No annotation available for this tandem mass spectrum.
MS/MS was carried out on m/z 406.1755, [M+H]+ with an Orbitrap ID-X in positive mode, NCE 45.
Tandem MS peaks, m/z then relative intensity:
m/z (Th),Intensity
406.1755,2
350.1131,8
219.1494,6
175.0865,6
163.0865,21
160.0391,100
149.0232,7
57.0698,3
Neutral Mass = 405.1689
Precursor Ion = C23H24N3O4+
Formula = C23H23N3O4
Smiles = CC(C)CN1C(=O)CCc2cc(NC(=O)CN3C(=O)c4ccccc4C3=O)ccc21
